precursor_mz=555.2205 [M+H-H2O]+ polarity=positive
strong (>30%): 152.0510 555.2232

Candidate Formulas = C32H30F2N4O4 (+0.5 ppm), C29H37ClN4O4S (+2.4 ppm), C31H33F4N2O2P (+3.9 ppm); 288 CHNOPSFCl formulas within 5 ppm
Formula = C32H30F2N4O4
Class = Organoheterocyclic compounds > Indoles and derivatives > Carbazoles
Smiles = Cc1c(-c2c(F)cc(C(N)=O)c3[nH]c4c(c23)CCC(C(C)(C)O)C4)cccc1-n1c(=O)c2cccc(F)c2n(C)c1=O
Instrument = Orbitrap ID-X
Collision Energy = NCE 20/60 merged
